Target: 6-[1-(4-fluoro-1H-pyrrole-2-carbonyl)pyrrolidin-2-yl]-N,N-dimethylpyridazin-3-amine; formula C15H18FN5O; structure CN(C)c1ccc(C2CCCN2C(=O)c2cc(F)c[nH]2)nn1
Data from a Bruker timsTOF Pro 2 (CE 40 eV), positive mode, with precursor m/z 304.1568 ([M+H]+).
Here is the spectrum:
106.0656 | 0.04; 124.0873 | 0.18 C6H10N3+; 131.0609 | 0.04 C8H7N2+; 132.0718 | 0.08; 133.0765 | 0.16 C8H9N2+; 150.1033 | 0.05; 161.0954 | 0.18; 163.1110 | 0.05; 164.1189 | 0.32; 174.1033 | 0.08; 176.1190 | 1.00; 193.1455 | 0.20
